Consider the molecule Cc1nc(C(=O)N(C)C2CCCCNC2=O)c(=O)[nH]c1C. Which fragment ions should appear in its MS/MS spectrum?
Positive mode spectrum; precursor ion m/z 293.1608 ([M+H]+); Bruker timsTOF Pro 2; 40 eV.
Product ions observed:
82.0288 47
84.0810 999
95.0610 106
96.0441 22
98.0968 441
115.1238 23
123.0557 913
143.1183 231
151.0509 246
164.0830 45
182.0936 27
